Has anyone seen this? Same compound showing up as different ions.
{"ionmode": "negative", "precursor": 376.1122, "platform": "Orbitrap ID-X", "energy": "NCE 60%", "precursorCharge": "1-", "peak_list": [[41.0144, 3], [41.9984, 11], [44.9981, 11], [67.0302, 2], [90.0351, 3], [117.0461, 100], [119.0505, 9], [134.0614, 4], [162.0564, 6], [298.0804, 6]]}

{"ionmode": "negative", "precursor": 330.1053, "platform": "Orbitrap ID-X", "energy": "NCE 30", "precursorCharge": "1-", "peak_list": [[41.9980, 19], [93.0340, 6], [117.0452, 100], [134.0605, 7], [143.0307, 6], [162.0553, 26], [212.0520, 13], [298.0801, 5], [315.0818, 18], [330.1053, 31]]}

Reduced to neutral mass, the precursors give 331.1140 from 376.1122 as [M+HCOO]-; 331.1126 from 330.1053 as [M-H]-.
Formula: C17H15F2N3O2
Fragments: from the [M-H]- precursor, 315.0818 C16H11F2N3O2-, 162.0553 C9H8NO2-, 134.0605 C8H8NO-, 117.0452 C7H5N2-, 41.9980 CNO-
Smiles: CC(NC(=O)c1ccc2cncn2c1)c1cccc(OC(F)F)c1
